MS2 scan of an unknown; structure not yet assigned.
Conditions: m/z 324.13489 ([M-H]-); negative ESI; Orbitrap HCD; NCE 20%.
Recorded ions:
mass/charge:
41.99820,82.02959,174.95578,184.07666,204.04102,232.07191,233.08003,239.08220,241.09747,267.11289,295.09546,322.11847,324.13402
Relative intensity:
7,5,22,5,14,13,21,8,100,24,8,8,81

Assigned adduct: [M-H]-. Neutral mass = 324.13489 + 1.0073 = 325.1422 Da.
For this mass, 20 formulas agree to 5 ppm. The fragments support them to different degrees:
C18H19N3O3 -1.5 ppm, 90%
C9H21FN7O3P -1.8 ppm, 90%
C10H21ClFN7O2 -2.3 ppm, 90%
C11H25ClN5O2P -3.9 ppm, 90%
Fragment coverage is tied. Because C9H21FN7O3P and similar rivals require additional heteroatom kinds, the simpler C18H19N3O3 is chosen (-1.5 ppm; RDBE 11).
Working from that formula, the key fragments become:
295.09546 C16H13N3O3-, loss of C2H5
267.11289 C16H15N2O2-, loss of C2H3NO
241.09747 C14H13N2O2-, loss of C4H5NO
239.08220 C14H11N2O2-, loss of C4H7NO
233.08003 C11H11N3O3-, loss of C7H7
232.07191 C11H10N3O3-, loss of toluene (C7H8)
204.04102 C9H6N3O3-, loss of C9H12
Fragment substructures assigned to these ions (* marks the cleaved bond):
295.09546 *C(*)NC(=O)c1cc(C(=O)NC)c(=O)n(Cc2ccccc2)c1
267.11289 *c1cc(C(=O)NC2CC2)cn(Cc2ccccc2)c1=O
241.09747 *c1cc(C(=O)NC)c(=O)n(Cc2ccccc2)c1
239.08220 *c1cc(C(=O)NC)c(=O)n(Cc2ccccc2)c1
Classification: Pyridinecarboxylic acids and derivatives
Verdict: CNC(=O)c1cc(C(=O)NC2CC2)cn(Cc2ccccc2)c1=O (formula C18H19N3O3).
